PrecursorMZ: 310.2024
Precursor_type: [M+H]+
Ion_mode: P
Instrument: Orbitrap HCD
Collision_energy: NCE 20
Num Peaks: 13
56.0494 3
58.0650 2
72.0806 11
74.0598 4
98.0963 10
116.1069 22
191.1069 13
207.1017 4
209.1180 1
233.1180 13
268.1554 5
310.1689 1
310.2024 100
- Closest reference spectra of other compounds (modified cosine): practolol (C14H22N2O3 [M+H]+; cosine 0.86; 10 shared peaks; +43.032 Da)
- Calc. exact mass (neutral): 309.1940
- Formulas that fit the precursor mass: C18H23N5 (-0.7 ppm), C15H32FNS2 (-2.9 ppm), C17H27NO4 (+3.6 ppm); 7 CHNOPSFCl formulas within 5 ppm
- Which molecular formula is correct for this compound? C17H27NO4
- Label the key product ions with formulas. 233.1180 C14H17O3+; 191.1069 C12H15O2+; 116.1069 C6H14NO+
- Chemical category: Phenol esters
- SMILES: CC(=O)Oc1c(C)cc(OCC(O)CNC(C)C)c(C)c1C
- What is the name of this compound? Metipranolol
